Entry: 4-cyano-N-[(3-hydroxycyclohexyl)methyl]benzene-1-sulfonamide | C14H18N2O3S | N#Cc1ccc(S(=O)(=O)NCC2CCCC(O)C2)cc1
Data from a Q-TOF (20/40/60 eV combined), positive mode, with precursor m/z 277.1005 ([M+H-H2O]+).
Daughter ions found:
1) [67.0532,3%] C5H7+
2) [75.0231,9%] C6H3+
3) [76.0205,5%] C2H6NS+
4) [77.0383,4%] C6H5+
5) [79.0557,2%] C6H7+
6) [82.0637,2%] C5H8N+
7) [91.0548,10%] C7H7+
8) [91.0581,2%]
9) [92.0496,5%]
10) [93.0732,7%]
11) [95.0862,54%] C7H11+
12) [102.0346,100%] C7H4N+
13) [130.0409,9%]
14) [165.9964,46%] C7H4NO2S+
15) [195.0225,66%] C8H7N2O2S+
16) [196.0304,5%] C8H8N2O2S+
